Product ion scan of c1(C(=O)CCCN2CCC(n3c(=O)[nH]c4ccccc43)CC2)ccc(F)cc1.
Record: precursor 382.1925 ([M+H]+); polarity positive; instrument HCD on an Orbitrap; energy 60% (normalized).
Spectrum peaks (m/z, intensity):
- big peaks: 123.0238 [C7H4FO+]
- mid-size peaks: 165.0709 [C10H10FO+]
- small peaks: 113.0394
